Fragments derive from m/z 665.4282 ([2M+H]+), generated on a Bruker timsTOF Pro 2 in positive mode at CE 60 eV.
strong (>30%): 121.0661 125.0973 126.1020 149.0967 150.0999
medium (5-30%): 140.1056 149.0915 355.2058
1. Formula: C19H28N2O3
2. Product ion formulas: 149.0967 C10H13O+, 140.1056 C8H14NO+, 125.0973 C8H13O+, 121.0661 C8H9O+
3. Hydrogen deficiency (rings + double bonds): 7
4. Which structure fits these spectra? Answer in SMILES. CCC(NC(=O)NC1C2CCOC2C1(C)C)c1ccccc1OC
